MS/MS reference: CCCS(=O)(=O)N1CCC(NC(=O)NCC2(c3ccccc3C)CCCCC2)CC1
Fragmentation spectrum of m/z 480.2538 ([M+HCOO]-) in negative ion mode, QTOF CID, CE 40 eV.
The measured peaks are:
63.962: 2
134.030: 5
134.039: 3
163.053: 3
163.063: 7
205.102: 100
434.244: 13
435.256: 3
Ion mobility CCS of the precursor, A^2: 215.9
